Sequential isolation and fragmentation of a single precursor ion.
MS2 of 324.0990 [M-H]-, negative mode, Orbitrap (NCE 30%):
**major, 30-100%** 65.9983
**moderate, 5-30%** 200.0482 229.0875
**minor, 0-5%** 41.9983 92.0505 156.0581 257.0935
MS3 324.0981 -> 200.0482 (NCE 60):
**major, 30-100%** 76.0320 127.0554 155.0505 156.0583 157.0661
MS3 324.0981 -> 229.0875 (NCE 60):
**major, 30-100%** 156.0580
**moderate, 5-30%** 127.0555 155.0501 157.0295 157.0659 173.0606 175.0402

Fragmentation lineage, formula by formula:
C17H14N3O4- -(C5H6N3O)-> C12H8O3-
1. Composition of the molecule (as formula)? C17H15N3O4
2. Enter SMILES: CCOC(=O)c1ccc(-c2ccc(C=NNC(=O)CC#N)o2)cc1
3. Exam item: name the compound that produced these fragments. ethyl 4-(5-{(E)-[2-(cyanoacetyl)hydrazinylidene]methyl}furan-2-yl)benzoate
